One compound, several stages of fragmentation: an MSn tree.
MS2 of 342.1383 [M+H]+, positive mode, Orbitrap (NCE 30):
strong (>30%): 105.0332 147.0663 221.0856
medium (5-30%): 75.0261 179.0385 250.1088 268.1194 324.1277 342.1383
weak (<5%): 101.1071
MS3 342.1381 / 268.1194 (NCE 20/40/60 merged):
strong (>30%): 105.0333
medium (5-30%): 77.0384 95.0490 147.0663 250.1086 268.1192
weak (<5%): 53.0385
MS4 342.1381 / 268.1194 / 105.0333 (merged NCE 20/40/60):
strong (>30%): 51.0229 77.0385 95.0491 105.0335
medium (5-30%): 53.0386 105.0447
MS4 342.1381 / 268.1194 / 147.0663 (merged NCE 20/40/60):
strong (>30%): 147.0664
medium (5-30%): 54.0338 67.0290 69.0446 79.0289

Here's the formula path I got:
C17H20N5OS+, minus C3H6S gives C14H14N5O+, minus C7H9N5 gives C7H5O+
C17H20N5OS+, minus C3H6S gives C14H14N5O+, minus C7H7NO gives C7H7N4+
{"formula": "C17H19N5OS", "smiles": "CC(C)Sc1ccc2nnc(CCNC(=O)c3ccccc3)n2n1"}
